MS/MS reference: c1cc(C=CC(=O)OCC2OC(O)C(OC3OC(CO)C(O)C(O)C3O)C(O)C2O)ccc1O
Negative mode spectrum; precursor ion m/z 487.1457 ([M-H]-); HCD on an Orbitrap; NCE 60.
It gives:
m_z = [57.034,59.013,71.014,85.029,95.014,113.024,119.050,133.066,145.029,161.061,163.040,205.050]
int = [12,30,49,87,32,57,71,16,100,47,47,15]
